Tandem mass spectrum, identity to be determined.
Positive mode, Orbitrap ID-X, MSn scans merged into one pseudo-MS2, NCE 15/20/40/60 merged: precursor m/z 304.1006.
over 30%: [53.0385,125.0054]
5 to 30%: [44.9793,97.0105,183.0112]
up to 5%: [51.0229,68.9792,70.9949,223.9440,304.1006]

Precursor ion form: [M+H]+. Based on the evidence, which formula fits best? C16H17NO3S. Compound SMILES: Cc1ccc(C(=O)OCC(=O)NCCc2ccccc2)s1.
